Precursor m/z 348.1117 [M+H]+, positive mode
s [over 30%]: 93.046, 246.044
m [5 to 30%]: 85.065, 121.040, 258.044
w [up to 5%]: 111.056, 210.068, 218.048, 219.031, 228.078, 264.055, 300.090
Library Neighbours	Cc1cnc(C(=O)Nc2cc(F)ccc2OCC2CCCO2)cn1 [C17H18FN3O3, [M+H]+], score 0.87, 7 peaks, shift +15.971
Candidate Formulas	C17H18ClN3O3 (+2.2 ppm), C17H18ClF4N (-5.7 ppm), C14H19ClF5NO (-9.0 ppm); 83 CHNOPSFCl formulas within 10 ppm
Formula	C17H18ClN3O3
Fragments	258.044 C13H9ClN3O+; 246.044 C12H9ClN3O+; 121.040 C6H5N2O+; 85.065 C5H9O+
Smiles	Cc1cnc(C(=O)Nc2cc(Cl)ccc2OCC2CCOC2)cn1
Instrument	Bruker timsTOF Pro 2
Collision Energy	40 eV
Ccs	178.7
